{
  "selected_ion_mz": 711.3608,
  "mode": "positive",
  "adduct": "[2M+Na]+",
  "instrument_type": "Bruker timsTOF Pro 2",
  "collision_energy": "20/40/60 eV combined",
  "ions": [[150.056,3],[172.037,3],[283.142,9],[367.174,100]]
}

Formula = C18H24N4O3
Rdbe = 9
Smiles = Cc1nc(C2(NC(=O)Cn3cccc(C)c3=O)CCCCCC2)no1
